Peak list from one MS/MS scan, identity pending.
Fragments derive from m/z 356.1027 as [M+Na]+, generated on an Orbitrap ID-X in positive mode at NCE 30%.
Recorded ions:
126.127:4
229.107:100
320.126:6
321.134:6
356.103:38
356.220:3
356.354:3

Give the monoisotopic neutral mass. 333.1132. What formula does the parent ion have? C18H20ClNNaO3+. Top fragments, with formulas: 321.134 C18H20NNaO3+; 320.126 C18H19NNaO3+; 229.107 C12H16NNaO2+. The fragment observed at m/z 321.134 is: C18H20NNaO3+. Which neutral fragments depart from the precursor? Cl (a chlorine radical) to 321.134, ClH (hydrogen chloride) to 320.126. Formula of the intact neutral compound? C18H20ClNO3. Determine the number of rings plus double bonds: 9. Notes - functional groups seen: amide, benzene ring, piperidine, furan, aryl chloride. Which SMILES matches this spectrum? CC1CCCN(C(=O)c2ccc(COc3ccccc3Cl)o2)C1. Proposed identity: 1-{5-[(2-chlorophenoxy)methyl]-2-furoyl}-3-methylpiperidine.
